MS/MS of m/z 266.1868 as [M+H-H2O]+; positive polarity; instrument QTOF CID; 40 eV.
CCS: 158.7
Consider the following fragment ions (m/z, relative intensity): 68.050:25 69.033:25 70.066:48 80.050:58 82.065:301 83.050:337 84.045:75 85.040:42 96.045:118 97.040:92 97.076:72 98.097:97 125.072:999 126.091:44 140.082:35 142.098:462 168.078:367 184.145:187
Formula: C14H25N3O3
Groups: amide; alcohol; urea; piperidine
Smiles: CC(C)N1C(=O)NC2CN(C(=O)CC(C)(C)O)CCC21
